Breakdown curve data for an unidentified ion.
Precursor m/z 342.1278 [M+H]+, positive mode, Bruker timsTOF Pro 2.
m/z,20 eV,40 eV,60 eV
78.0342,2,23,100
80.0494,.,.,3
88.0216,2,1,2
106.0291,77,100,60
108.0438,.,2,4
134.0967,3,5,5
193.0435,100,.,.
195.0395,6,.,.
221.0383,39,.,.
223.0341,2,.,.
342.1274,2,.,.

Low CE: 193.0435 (C9H9N2OS+) most intense. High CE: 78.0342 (C5H4N+) most intense.
1. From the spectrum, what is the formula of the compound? C18H19N3O2S
2. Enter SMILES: Cc1ccc(NC(=O)C2CSCN2C(=O)c2cccnc2)cc1C
3. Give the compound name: N-(3,4-dimethylphenyl)-3-(pyridine-3-carbonyl)-1,3-thiazolidine-4-carboxamide
